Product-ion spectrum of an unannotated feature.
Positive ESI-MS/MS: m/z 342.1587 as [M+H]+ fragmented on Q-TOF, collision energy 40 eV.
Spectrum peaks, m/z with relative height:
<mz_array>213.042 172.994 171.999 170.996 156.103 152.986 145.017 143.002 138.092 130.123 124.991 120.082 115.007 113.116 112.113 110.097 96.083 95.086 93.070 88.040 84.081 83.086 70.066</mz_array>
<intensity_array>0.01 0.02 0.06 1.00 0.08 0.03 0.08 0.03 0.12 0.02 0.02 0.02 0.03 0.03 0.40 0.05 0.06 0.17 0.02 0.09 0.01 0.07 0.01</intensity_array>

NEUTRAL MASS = 341.1506
FORMULA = C16H24ClN3O3
SMILES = CC(C)Oc1ncc(Cl)cc1NC(=O)N1CCCC(C)(O)CC1
